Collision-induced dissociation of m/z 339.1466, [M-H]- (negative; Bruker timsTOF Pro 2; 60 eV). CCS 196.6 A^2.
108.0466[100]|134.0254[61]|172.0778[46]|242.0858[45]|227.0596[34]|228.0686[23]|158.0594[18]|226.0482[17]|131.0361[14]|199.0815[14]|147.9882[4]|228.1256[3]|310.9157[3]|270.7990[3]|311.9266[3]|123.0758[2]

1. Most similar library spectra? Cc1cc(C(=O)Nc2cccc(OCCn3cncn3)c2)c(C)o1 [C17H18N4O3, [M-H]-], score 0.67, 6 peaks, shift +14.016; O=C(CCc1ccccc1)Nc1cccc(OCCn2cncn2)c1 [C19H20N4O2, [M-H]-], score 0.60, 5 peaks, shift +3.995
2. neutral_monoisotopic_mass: 340.1535
3. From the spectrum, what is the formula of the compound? C18H20N4O3
4. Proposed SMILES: Cc1oc(C)c(C(=O)Nc2cccc(OCCn3cncn3)c2)c1C
